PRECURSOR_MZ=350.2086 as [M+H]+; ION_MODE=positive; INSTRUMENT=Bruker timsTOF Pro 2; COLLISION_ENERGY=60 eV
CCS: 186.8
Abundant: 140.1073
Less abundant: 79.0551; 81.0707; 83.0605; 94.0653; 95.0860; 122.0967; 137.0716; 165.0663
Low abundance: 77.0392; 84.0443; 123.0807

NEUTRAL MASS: 349.2002
FORMULA: C18H27N3O4
SMILES: O=C(O)CCC1CCCCN1C(=O)CCc1nc(C2CCCC2)no1
NAME: 3-{1-[3-(3-cyclopentyl-1,2,4-oxadiazol-5-yl)propanoyl]piperidin-2-yl}propanoic acid
